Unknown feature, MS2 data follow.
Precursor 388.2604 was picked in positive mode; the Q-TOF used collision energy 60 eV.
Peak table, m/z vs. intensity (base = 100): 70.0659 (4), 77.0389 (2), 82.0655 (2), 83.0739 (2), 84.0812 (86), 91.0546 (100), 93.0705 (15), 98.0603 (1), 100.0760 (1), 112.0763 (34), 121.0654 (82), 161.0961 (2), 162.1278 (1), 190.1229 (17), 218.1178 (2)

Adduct [M+H]+ -> M = 388.2604 - 1.0073 = 387.2531 Da
formula_candidates=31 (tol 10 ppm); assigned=C22H33N3O3; error=+2.4 ppm; rdbe=8
What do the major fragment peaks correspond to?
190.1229 C12H16NO+, loss of C10H18N2O2
121.0654 C8H9O+, loss of C14H25N3O2
112.0763 C6H10NO+, loss of C16H24N2O2
91.0546 C7H7+, loss of C15H27N3O3; benzyl/tropylium
84.0812 C5H10N+, loss of C17H24N2O3
Substructure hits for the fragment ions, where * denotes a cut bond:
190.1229 *Oc1ccccc1CN1CCC(*)C1C
121.0654 *COc1ccccc1C*
112.0763 *CC(=O)N1CCCC1
91.0546 *Cc1ccccc1*
Answer: C22H33N3O3, c1ccc(CN2CCC(N3CCOCC3)C2C)c(OCC(=O)N2CCCC2)c1
A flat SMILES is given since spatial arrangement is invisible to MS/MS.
